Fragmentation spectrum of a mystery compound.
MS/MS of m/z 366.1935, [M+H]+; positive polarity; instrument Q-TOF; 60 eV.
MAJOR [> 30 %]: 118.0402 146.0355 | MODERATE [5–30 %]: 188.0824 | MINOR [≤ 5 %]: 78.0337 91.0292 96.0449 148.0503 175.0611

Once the [M+H]+ adduct is accounted for, M = 366.1935 - 1.0073 = 365.1862 Da.
Elemental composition C20H23N5O2 (+2.9 ppm, RDBE 12), picked from 39 formulas within 10 ppm.
Fragment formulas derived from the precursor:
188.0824 C10H10N3O+, loss of C10H14N2O
146.0355 C7H4N3O+, loss of C13H20N2O
118.0402 C6H4N3+, loss of C14H20N2O2
Explained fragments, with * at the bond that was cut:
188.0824 *C(=O)c1cnc2c(cnn2C(C)C)c1
146.0355 *C(=O)c1cnc2c(cnn2*)c1
118.0402 *c1cnc2c(cnn2*)c1
Result: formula C20H23N5O2, SMILES CC(C)n1ncc2cc(C(=O)N3CCC(Oc4ccccn4)CC3)cnc21
